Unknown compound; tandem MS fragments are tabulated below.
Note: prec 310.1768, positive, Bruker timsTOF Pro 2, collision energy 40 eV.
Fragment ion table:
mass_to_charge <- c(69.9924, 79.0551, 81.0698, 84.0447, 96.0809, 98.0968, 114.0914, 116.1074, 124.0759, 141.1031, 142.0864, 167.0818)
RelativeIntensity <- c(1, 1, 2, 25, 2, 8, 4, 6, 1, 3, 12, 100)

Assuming [M+H]+, subtracting the adduct gives 310.1768 - 1.0073 = 309.1695 Da for the neutral.
Formula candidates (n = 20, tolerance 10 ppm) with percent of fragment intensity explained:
C15H23N3O4 +2.2 ppm, 97%
C9H24N7O3P +5.5 ppm, 37%
C14H26F2NO2P +8.4 ppm, 37%
C10H21F2N7O2 -9.6 ppm, 37%
The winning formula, C15H23N3O4, shows a +2.2 ppm deviation and RDBE 6.
Explaining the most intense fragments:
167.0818 C8H11N2O2+, loss of C7H13NO2
142.0864 C7H12NO2+, loss of C8H12N2O2
141.1031 C7H13N2O+, loss of C8H11NO3
116.1074 C6H14NO+, loss of C9H10N2O3
114.0914 C6H12NO+, loss of C9H12N2O3
98.0968 C6H12N+, loss of C9H12N2O4
84.0447 C4H6NO+, loss of C11H18N2O3
Explained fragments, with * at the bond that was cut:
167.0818 *C(=O)Nc1cc(C(C)(C)C)on1
142.0864 *C(=O)N1CC(C)OC(C)C1
141.1031 *Nc1cc(C(C)(C)C)on1
116.1074 *N1CC(C)OC(C)C1
Record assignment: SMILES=CC1CN(C(=O)C(=O)Nc2cc(C(C)(C)C)on2)CC(C)O1; formula=C15H23N3O4
